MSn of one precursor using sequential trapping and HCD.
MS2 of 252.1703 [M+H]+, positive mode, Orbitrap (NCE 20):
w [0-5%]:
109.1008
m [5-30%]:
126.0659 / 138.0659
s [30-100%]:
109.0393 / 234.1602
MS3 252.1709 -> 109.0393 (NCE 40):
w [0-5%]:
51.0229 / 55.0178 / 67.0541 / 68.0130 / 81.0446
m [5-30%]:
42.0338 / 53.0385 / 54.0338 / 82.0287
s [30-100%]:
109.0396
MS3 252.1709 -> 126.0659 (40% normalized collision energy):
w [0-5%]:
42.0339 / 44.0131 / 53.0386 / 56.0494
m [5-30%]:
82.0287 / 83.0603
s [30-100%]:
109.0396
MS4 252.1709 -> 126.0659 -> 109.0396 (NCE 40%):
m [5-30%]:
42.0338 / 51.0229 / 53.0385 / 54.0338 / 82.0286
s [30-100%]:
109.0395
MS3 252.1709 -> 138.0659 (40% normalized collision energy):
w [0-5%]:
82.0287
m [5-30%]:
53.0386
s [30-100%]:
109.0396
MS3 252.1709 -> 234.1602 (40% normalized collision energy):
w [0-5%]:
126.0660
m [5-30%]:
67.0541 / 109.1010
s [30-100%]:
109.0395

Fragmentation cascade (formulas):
C13H22N3O2+ -(C8H17NO)-> C5H5N2O+
C13H22N3O2+ -(C8H14O)-> C5H8N3O+ -(H3N)-> C5H5N2O+
C13H22N3O2+ -(C7H14O)-> C6H8N3O+
C13H22N3O2+ -(H2O)-> C13H20N3O+
1. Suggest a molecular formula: C13H21N3O2
2. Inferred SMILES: Cn1cc(C(=O)NCC2(O)CCCCCC2)cn1
